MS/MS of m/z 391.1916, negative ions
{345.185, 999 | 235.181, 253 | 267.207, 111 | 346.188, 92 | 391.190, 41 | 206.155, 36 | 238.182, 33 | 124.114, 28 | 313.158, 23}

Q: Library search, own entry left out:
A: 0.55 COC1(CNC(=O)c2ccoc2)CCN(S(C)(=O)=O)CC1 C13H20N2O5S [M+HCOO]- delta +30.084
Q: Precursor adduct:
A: [M+HCOO]-
Q: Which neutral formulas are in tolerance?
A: C16H30N2O4S (+2.2 ppm), C19H27ClN4 (+2.8 ppm), C18H31ClO4 (+6.7 ppm); 37 CHNOPSFCl formulas within 10 ppm
Q: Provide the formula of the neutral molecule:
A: C16H30N2O4S
Q: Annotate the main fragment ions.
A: 345.185 C16H29N2O4S-, 267.207 C15H27N2O2-, 238.182 C14H24NO2-, 235.181 C14H23N2O-, 206.155 C13H20NO-
Q: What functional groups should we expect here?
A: amide; methoxy; sulfonamide; piperidine
Q: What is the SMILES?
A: N1(S(C)(=O)=O)CCCC(C(=O)NC2CC(OC)C2(CC)CC)C1
Q: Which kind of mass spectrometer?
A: Bruker timsTOF Pro 2
Q: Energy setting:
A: stepped 20/40/60 eV
Q: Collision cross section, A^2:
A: 192.5
